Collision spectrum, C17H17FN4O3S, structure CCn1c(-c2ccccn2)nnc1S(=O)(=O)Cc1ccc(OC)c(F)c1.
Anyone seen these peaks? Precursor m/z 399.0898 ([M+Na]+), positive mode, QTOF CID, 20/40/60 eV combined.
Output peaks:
ProductMz | Intensity %
--- | ---
77.038 | 3
105.033 | 7
105.043 | 3
127.027 | 13
139.056 | 100
335.129 | 48
399.090 | 10
CCS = 189.9
